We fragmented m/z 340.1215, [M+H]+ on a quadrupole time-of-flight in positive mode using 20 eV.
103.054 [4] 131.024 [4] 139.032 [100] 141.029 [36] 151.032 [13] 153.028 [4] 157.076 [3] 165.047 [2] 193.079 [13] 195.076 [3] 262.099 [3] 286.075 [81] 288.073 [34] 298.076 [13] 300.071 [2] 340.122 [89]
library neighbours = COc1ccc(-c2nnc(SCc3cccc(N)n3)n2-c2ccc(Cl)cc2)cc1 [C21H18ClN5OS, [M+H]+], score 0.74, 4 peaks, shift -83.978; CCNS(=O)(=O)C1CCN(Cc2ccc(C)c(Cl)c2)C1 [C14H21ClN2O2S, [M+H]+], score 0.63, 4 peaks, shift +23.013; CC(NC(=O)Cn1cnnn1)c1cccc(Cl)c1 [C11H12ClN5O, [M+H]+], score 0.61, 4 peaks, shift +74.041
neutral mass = 339.1138
formula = C19H18ClN3O
smiles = N#Cc1ccc(C(=O)N(CCc2ccc(Cl)cc2)CC2CC2)nc1
name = N-[2-(4-chlorophenyl)ethyl]-5-cyano-N-(cyclopropylmethyl)pyridine-2-carboxamide
